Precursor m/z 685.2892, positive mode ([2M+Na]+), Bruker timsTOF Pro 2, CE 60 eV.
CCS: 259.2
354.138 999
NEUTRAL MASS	331.1496
FORMULA	C18H19F2N3O
FRAGMENTS	354.138 C18H19F2N3NaO+
RDBE	10
